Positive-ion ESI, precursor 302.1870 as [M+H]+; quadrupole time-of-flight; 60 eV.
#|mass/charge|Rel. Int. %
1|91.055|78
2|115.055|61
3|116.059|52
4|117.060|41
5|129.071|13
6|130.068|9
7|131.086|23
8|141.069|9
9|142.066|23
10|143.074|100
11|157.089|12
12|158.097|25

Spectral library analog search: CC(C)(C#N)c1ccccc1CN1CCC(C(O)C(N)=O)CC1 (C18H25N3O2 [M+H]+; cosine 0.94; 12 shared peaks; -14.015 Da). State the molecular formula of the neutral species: C17H23N3O2. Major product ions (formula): 143.074 C10H9N+; 117.060 C8H7N+; 116.059 C4H8N2O2+; 115.055 C9H7+; 91.055 C7H7+. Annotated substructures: amide; alcohol; tertiary amine; nitrile; benzene ring; piperidine. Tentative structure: CC(C)(C#N)c1ccccc1CN1CCCC(O)(C(N)=O)C1.
